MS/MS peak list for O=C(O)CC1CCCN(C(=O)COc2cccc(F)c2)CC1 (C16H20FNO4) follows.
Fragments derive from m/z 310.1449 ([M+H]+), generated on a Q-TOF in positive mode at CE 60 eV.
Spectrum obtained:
95.0295 100 C6H4F+
96.0814 60 C6H10N+
98.0970 50 C6H12N+
82.0660 38 C5H8N+
142.0870 26 C7H12NO2+
112.1124 21 C7H14N+
77.0389 21 C6H5+
79.0545 20 C6H7+
